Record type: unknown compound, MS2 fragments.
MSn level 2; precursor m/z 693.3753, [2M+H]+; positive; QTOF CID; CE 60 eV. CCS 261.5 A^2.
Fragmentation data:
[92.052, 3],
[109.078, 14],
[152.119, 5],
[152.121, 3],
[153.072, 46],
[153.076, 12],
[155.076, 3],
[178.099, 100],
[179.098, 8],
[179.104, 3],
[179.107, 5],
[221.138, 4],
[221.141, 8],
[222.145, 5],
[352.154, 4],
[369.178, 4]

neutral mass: 346.1827
precursor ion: C36H53N8O2S2+
fragments: 221.141 C11H17N4O+, 155.076 C8H13NS+, 153.072 C9H13S+, 152.119 C8H14N3+, 109.078 C6H9N2+
formula: C18H26N4OS
rdbe: 8
groups: urea, thiophene, pyrazole
smiles: CCc1sc(C(C)NC(=O)N2CCCc3c(cnn3C)C2)cc1C
